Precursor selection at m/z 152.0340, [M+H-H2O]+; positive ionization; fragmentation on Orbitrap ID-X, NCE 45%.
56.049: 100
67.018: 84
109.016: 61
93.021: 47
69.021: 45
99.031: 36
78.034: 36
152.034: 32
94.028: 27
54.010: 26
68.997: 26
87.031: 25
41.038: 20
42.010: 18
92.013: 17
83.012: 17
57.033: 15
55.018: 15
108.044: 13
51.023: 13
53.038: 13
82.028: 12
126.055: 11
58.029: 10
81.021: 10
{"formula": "C7H7NO4", "fragments": "109.016 C5H3NO2+; 108.044 C6H6NO+; 94.028 C5H4NO+; 93.021 C5H3NO+; 92.013 C5H2NO+; 82.028 C4H4NO+; 81.021 C4H3NO+; 78.034 C5H4N+", "smiles": "COc1cc[nH]c(=O)c1C(=O)O"}
